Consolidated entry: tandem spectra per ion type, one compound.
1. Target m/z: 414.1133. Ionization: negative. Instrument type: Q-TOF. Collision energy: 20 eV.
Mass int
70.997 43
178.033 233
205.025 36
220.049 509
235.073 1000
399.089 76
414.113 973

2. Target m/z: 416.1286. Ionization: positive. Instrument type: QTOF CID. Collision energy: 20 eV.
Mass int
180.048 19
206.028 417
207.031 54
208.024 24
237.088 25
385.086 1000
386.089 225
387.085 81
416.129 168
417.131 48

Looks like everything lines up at 415.1206 from 414.1133 as [M-H]-, 415.1213 from 416.1286 as [M+H]+ neutral.
Elemental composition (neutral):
C20H21N3O5S
Peak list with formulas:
from the [M-H]- precursor, 399.089 C19H17N3O5S-, 235.073 C11H11N2O4-, 178.033 C9H8NOS-
Write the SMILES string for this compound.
CNC(=O)c1cc(OC)c(OC)cc1NC(=O)c1sc(-c2ccc(C)o2)nc1C
